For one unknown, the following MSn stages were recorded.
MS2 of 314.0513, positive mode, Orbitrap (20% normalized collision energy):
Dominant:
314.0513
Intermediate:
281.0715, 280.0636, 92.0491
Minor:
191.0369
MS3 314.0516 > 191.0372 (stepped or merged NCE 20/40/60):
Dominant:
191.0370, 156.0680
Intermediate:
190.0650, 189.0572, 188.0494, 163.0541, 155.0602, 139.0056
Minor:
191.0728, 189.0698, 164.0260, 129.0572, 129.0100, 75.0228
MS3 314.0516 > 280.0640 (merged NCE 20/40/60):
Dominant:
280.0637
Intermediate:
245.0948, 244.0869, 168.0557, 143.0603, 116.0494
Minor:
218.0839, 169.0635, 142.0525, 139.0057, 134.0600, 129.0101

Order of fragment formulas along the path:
C16H13ClN3S+ -(C6H5NS)-> C10H8ClN2+
C16H13ClN3S+ -(H2S)-> C16H11ClN3+
1. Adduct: [M+H]+
2. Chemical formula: C16H12ClN3S
3. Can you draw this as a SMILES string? c1(-c2ccc(Cl)cc2)ccc(SCc2cccnc2)nn1
